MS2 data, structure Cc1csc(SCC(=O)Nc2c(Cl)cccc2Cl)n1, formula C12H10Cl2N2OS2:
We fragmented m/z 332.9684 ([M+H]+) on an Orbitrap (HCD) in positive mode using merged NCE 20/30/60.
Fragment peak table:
strong (>30%): 102.967 143.993 [C5H6NS2+] 171.988 [C6H6NOS2+]
medium (5-30%): 58.995 [C2H3S+] 162.004 332.968 [C12H11Cl2N2OS2+]
weak (<5%): 44.979 [CHS+] 100.021 [C4H6NS+] 119.049
